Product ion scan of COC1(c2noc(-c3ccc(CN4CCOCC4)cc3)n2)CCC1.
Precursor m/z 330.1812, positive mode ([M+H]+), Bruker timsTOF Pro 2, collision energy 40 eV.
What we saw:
Tall [> 30 %]: 159.0561 / 131.0610 / 118.0420
Medium [5–30 %]: 228.0901 / 215.0823 / 204.1026 / 132.0452 / 116.0501 / 90.0469 / 86.0610
Collision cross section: 193.1
